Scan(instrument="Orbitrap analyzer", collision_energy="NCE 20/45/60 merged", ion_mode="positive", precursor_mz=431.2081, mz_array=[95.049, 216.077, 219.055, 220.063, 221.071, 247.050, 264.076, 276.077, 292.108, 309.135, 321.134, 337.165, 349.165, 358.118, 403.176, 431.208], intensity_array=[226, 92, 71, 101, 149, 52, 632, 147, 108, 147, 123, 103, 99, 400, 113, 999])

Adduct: [M+H]+
Neutral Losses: C4H11N (diethylamine) to 358.118
Formula: C25H26N4O3
Groups: amide, aniline nitrogen, benzene ring, furan, pyrimidine
Smiles: CCN(CC)c1nc2cc(C(=O)NCc3ccc(C)o3)ccc2c(=O)n1-c1ccccc1
